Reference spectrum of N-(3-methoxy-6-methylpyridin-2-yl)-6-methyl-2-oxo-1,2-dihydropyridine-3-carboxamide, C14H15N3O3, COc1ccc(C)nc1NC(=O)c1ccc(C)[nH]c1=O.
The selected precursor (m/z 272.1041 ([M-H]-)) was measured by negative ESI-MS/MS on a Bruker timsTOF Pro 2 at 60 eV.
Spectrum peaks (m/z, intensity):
90.036 | 7 C6H4N-; 95.038 | 4 C5H5NO-; 108.045 | 13 C6H6NO-; 122.049 | 100 C6H6N2O-;
133.041 | 2 C7H5N2O-
